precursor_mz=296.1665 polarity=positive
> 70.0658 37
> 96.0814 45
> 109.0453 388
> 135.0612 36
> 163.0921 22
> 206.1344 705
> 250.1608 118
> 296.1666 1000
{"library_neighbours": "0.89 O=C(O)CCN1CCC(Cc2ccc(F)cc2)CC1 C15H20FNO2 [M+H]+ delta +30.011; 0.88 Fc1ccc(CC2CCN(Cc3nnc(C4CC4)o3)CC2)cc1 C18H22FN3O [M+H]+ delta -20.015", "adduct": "[M+H]+", "neutral_mass": "295.1584", "candidate_formulas": "C13H23F2NO4 (-1.0 ppm), C11H26ClN5S (-1.8 ppm), C16H22FNO3 (+2.9 ppm), C12H21N7S (+4.4 ppm), C14H22ClN5 (+9.7 ppm); 18 CHNOPSFCl formulas within 10 ppm", "formula": "C16H22FNO3", "diagnostic_ions": "109.0453 = fluorobenzyl", "smiles": "C1CC(Cc2ccc(F)cc2)CCN1CC(C)(O)C(=O)O", "instrument": "Bruker timsTOF Pro 2", "collision_energy": "stepped 20/40/60 eV", "ccs": "172.9"}
